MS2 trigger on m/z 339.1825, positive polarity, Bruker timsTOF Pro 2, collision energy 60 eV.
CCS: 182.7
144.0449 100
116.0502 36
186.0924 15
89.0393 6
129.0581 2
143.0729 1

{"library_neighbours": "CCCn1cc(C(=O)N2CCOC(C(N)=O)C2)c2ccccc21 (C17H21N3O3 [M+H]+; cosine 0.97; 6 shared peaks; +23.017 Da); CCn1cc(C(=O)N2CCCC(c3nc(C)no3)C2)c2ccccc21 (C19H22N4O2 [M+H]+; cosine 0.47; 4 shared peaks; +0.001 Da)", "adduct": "[M+H]+", "neutral_mass": "338.1743", "candidate_formulas": "C19H22N4O2 (+2.8 ppm), C14H20F2N8 (-7.9 ppm), C9H26N10S2 (-9.2 ppm); 37 CHNOPSFCl formulas within 10 ppm", "formula": "C19H22N4O2", "smiles": "CCCn1cc(C(=O)N2CCCC2c2noc(C)n2)c2ccccc21"}
